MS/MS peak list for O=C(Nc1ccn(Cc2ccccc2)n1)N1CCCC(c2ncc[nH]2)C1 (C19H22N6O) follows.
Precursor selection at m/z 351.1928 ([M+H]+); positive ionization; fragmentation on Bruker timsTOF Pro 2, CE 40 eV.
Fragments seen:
STRONG [>30%]:
91.0549	152.1189
MEDIUM [5-30%]:
95.0610	123.0924	178.0983	200.0827
WEAK [<5%]:
83.0614	135.0923
Collision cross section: 184.8
